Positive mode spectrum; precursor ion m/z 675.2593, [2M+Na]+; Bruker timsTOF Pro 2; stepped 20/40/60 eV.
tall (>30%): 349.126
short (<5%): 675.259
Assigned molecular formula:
C15H17F3N4O
